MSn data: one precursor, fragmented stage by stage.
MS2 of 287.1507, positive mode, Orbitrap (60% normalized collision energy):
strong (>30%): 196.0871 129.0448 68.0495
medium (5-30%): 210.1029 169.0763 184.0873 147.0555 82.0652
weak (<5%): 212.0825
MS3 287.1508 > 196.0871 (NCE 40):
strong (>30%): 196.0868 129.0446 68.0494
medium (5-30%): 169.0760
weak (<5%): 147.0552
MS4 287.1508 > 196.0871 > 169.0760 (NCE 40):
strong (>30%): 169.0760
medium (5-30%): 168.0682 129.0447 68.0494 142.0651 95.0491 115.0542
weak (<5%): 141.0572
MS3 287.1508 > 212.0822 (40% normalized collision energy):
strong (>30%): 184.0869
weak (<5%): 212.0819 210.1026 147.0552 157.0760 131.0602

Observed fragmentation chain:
C15H19N4O2+ -(C3H9NO2)-> C12H10N3+ -(CHN)-> C11H9N2+
C15H19N4O2+ -(C3H9NO)-> C12H10N3O+
1. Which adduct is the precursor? [M+H]+
2. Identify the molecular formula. C15H18N4O2
3. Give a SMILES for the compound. CNC(=O)CC1CN(c2ncc3ccccc3n2)CC1O
